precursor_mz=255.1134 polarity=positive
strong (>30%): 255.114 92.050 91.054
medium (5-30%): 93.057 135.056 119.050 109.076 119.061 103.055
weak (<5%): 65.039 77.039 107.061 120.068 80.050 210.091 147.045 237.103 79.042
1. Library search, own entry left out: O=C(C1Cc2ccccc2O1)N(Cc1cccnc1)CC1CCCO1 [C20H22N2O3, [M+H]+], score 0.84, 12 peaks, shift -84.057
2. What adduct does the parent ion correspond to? [M+H]+
3. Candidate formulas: C7H16ClFN6O (+1.2 ppm), C15H14N2O2 (+2.3 ppm), C7H19ClN6S (-7.6 ppm); 18 CHNOPSFCl formulas within 10 ppm
4. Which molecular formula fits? C15H14N2O2
5. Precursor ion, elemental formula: C15H15N2O2+
6. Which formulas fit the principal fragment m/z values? 135.056 C7H7N2O+; 119.050 C8H7O+; 93.057 C6H7N+; 92.050 C6H6N+; 91.054 C7H7+
7. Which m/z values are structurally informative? 91.054 = benzyl/tropylium; 77.039 = phenyl
8. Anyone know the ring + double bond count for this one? 10
9. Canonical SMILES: O=C(NCc1cccnc1)C1Cc2ccccc2O1
10. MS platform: Bruker timsTOF Pro 2
11. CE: stepped 20/40/60 eV
12. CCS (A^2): 159.2
